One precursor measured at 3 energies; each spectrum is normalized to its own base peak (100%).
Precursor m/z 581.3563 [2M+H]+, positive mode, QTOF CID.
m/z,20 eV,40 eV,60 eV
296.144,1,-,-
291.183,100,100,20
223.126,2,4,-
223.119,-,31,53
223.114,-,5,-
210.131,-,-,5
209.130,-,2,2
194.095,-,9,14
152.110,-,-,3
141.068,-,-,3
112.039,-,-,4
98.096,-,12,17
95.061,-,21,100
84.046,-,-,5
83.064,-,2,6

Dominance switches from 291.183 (C15H23N4O2+) to 95.061 (C5H7N2+) across the collision energy range.
FRAGMENTS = 291.183 C15H23N4O2+; 223.119 C10H15N4O2+; 98.096 C6H12N+; 95.061 C5H7N2+
FORMULA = C15H22N4O2
SMILES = Cn1nccc1CNC(=O)C1CC(=O)N(C2CCCC2)C1
NAME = 1-cyclopentyl-N-[(1-methyl-1H-pyrazol-5-yl)methyl]-5-oxopyrrolidine-3-carboxamide
